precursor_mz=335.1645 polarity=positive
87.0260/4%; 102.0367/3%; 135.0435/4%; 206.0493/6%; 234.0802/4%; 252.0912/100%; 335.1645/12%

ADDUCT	[M+H]+
FORMULA	C15H22N6OS
PRECURSOR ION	C15H23N6OS+
FRAGMENTS	234.0802 C10H12N5S+; 206.0493 C8H8N5S+; 87.0260 C4H7S+
SMILES	CCN(CC)C(=O)c1nc(N2CCSCC2)c2cnn(C)c2n1
NAME	N,N-DIETHYL-1-METHYL-4-(THIOMORPHOLIN-4-YL)-1H-PYRAZOLO[3,4-D]PYRIMIDINE-6-CARBOXAMIDE
INSTRUMENT	Orbitrap ID-X
COLLISION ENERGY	NCE 45%
